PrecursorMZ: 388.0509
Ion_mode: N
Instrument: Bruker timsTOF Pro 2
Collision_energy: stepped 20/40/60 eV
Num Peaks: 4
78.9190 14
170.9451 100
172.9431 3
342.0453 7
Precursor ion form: [M+HCOO]-
Provide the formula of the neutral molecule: C13H18BrN3O3
SMILES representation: CNC(=O)NCC(=O)NCC(C)Oc1ccccc1Br
